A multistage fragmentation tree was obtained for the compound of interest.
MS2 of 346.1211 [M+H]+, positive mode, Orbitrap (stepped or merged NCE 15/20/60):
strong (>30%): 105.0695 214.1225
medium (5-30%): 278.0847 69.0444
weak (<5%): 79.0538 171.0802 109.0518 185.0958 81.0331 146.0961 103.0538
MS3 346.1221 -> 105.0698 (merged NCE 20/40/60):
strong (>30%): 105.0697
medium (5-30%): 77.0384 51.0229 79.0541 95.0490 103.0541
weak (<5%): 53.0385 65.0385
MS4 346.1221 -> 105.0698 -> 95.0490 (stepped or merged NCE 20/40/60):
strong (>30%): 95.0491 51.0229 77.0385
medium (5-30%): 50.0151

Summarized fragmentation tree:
C17H20N3O3S+ -(C9H11N3O3S)-> C8H9+
formula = C17H19N3O3S
smiles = Cc1cccc(CS(=O)(=O)NCC(c2ccco2)n2cccn2)c1
